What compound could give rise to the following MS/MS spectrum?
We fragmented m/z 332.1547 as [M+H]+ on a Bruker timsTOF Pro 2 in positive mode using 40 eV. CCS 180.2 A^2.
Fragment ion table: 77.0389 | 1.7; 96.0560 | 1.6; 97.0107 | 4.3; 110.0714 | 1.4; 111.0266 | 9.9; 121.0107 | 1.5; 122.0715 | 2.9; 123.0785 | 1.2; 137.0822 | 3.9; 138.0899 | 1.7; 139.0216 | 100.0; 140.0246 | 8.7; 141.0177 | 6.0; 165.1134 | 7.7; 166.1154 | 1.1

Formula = C16H21N5OS
Smiles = CCc1ccsc1C(=O)N1CC(N2CCn3c(C)nnc3C2)C1
